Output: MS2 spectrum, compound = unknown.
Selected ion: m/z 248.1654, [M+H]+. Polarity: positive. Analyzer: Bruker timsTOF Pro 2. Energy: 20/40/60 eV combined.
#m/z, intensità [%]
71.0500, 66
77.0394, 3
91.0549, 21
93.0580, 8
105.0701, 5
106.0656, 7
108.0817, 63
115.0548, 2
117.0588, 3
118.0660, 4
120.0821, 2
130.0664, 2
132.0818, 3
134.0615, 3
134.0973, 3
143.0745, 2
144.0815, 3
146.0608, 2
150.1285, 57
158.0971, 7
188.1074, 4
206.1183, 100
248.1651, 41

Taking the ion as [M+H]+, the neutral mass is 248.1654 - 1.0073 = 247.1581 Da.
Note: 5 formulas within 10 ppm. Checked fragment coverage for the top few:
C8H21N7S +0.8 ppm, 47%
C12H22FNO3 -1.0 ppm, 21%
C15H21NO2 +3.6 ppm, 100%
C10H22ClN5 +7.1 ppm, 28%
C8H18FN7O +9.9 ppm, 89%
Formula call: C15H21NO2 | +3.6 ppm | RDBE 6
So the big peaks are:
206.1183 C12H16NO2+, loss of propene (C3H6)
158.0971 C11H12N+, loss of C4H10O2
150.1285 C10H16N+, loss of C5H6O2
108.0817 C7H10N+, loss of C8H12O2
106.0656 C7H8N+, loss of C8H14O2
91.0549 C7H7+, loss of C8H15NO2; benzyl/tropylium
71.0500 C4H7O+, loss of C11H15NO
Observed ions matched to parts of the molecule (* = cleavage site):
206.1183 *c1cccc(C)c1NC(=O)C1CCCO1
150.1285 *Nc1c(C)cccc1C(C)C
108.0817 *Nc1c(*)cccc1C
106.0656 *Nc1c(*)cccc1C
On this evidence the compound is N-[2-methyl-6-(propan-2-yl)phenyl]oxolane-2-carboxamide (C15H21NO2), SMILES C1(C(=O)Nc2c(C)cccc2C(C)C)CCCO1.
Record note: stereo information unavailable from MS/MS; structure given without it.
